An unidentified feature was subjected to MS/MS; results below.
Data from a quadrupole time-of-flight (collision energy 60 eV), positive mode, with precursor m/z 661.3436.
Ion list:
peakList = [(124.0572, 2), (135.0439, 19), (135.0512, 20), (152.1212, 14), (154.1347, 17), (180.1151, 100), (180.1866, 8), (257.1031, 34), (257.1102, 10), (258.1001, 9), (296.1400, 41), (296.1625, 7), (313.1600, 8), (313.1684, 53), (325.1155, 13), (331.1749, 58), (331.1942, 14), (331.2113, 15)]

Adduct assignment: [2M+H]+. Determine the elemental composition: C17H22N4O3. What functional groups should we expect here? carboxylic acid; urea; benzene ring; pyrazole. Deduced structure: Cc1c(NC(=O)NCc2cccc(C(=O)O)c2)cnn1CC(C)C.
